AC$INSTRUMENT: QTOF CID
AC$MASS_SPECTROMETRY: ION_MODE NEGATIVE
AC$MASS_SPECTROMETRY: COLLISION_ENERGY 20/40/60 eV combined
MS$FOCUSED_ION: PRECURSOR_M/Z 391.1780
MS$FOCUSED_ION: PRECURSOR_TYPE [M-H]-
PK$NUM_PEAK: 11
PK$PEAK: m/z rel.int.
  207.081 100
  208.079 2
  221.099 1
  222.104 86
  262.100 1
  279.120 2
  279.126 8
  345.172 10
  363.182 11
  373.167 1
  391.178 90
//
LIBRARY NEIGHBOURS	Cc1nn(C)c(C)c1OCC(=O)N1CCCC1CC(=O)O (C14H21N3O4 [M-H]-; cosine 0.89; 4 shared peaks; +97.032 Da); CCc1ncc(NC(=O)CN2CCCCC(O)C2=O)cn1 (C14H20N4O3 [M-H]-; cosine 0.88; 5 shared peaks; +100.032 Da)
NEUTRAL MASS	392.1848
FORMULA	C22H24N4O3
RDBE	13
SMILES	Cn1c(-c2ccc(NC(=O)CN3CCCCC(O)C3=O)cc2)nc2ccccc21
